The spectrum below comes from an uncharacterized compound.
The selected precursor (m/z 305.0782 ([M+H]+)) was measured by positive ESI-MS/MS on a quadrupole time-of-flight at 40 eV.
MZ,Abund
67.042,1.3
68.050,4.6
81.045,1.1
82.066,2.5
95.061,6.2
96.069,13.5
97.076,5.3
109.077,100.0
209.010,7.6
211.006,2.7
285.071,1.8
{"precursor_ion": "C12H13ClF3N4+", "formula": "C12H12ClF3N4", "groups": "aniline nitrogen, pyridine, imidazole, trifluoromethyl, aryl chloride", "smiles": "Cn1cncc1CCNc1ncc(C(F)(F)F)cc1Cl", "name": "3-chloro-N-[2-(1-methyl-1H-imidazol-5-yl)ethyl]-5-(trifluoromethyl)pyridin-2-amine"}
